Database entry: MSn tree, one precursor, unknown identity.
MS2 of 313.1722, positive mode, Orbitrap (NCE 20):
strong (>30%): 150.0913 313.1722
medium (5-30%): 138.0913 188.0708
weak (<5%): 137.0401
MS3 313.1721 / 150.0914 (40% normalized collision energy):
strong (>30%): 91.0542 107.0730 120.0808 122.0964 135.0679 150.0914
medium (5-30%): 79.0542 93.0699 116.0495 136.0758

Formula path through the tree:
C16H23F2N2O2+, minus C7H11F2NO gives C9H12NO+
1. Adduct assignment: [M+H]+
2. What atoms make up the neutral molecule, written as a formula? C16H22F2N2O2
3. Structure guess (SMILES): COc1nc(C)cc(C)c1CNC(=O)C1CCC(F)(F)CC1
